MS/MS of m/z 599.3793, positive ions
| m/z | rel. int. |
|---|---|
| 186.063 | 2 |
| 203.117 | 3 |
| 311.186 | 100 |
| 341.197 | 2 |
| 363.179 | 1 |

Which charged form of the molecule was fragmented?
[2M+Na]+
Exact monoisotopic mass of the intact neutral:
288.1950
Formula:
C16H24N4O
Substructures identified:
urea; pyrrolidine
Output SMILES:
c1(CCNC(=O)N2CC3CCCCC3C2)nccnc1C
Instrument:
Bruker timsTOF Pro 2
CE:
60 eV
CCS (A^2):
254.7
